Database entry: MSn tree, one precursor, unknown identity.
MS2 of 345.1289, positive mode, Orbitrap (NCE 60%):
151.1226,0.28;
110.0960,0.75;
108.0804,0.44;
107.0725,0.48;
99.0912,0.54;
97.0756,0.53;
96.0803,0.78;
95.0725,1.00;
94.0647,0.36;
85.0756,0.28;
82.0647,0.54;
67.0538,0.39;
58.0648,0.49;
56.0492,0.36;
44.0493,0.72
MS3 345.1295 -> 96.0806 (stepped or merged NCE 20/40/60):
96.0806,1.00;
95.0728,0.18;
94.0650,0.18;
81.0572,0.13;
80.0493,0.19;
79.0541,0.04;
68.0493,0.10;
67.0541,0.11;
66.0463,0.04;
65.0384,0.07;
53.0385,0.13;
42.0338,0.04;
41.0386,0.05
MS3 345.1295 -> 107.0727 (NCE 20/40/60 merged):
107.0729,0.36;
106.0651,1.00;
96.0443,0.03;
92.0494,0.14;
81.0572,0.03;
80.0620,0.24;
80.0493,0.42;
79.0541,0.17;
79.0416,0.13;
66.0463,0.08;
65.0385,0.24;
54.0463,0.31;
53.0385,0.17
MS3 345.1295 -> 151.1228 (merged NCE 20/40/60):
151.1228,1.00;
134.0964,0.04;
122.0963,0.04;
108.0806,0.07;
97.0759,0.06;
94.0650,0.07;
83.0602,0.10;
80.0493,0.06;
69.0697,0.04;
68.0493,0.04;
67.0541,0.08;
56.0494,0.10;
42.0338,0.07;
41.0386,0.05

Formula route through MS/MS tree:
C15H25N2O3S2+ -(C9H15NO3S2)-> C6H10N+
C15H25N2O3S2+ -(C8H16NO3S2)-> C7H9N+
C15H25N2O3S2+ -(C6H10O3S2)-> C9H15N2+
Which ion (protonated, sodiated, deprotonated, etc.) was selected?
[M+H]+
Give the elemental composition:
C15H24N2O3S2
Q: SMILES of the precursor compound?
CCc1ccc(S(=O)(=O)N2CCN(CC(O)C3CC3)CC2)s1
